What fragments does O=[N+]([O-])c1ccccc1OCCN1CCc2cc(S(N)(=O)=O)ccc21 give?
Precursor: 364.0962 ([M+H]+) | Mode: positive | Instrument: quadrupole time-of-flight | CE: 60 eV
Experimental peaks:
m/z 103.0550 relInt 8 ann C8H7+
m/z 117.0580 relInt 19 ann C8H7N+
m/z 118.0659 relInt 12 ann C8H8N+
m/z 130.0662 relInt 60 ann C9H8N+
m/z 132.0811 relInt 34 ann C9H10N+
m/z 143.0736 relInt 7 ann C10H9N+
m/z 144.0817 relInt 100 ann C10H10N+
m/z 145.0893 relInt 69 ann C10H11N+
